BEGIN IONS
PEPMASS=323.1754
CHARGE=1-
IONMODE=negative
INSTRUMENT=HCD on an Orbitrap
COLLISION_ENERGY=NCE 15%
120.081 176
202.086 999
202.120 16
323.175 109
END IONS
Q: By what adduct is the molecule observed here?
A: [M-H]-
Q: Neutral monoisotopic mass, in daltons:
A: 324.1838
Q: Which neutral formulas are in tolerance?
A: C15H24F4N2O (+0.6 ppm), C12H28N4O4S (-1.4 ppm), C20H24N2O2 (-3.4 ppm), C12H26ClFN6O (-4.3 ppm); 14 CHNOPSFCl formulas within 5 ppm
Q: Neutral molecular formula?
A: C20H24N2O2
Q: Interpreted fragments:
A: 202.086 C12H12NO2-, 120.081 C8H10N-
Q: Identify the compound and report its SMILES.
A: Cc1cc(C)cc(NC(=O)CCC(=O)Nc2cc(C)cc(C)c2)c1
